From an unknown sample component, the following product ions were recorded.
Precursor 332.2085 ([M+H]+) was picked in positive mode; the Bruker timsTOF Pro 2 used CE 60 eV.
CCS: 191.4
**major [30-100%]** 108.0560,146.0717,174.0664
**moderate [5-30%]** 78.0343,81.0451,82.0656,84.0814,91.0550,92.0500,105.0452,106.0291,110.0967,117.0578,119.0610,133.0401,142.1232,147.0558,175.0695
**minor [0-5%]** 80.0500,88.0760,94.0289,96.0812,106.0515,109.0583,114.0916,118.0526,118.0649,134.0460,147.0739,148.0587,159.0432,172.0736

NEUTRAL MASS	331.2008
DIAGNOSTIC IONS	84.0814 = tetrahydropyridinium (piperidine type)
FORMULA	C17H25N5O2
GROUPS	amide; methoxy; tertiary amine; piperidine; pyrazole; pyrimidine
SMILES	COCCN1CCCC(NC(=O)c2cnc3cc(C)nn3c2C)C1
